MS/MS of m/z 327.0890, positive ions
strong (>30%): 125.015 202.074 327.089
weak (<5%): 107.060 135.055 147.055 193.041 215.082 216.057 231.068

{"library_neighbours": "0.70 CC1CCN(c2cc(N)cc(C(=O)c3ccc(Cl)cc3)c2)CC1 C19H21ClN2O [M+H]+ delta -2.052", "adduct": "[M+H]+", "formula": "C18H15ClN2O2", "fragments": "215.082 C12H11N2O2+, 202.074 C11H10N2O2+, 125.015 C7H6Cl+", "smiles": "c1ccoc1C(=O)Nc1ccc(NCc2ccc(Cl)cc2)cc1", "instrument": "Orbitrap ID-X", "collision_energy": "NCE 15%"}
